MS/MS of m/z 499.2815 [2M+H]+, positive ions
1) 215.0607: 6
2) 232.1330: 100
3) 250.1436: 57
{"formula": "C14H19NO3", "fragments": "250.1436 C14H20NO3+; 232.1330 C14H18NO2+", "groups": "amide; alcohol; benzene ring", "smiles": "Cc1cc(C)c(NC(=O)C2CCCO2)cc1CO", "instrument": "Bruker timsTOF Pro 2", "collision_energy": "stepped 20/60 eV", "ccs": "218.8"}
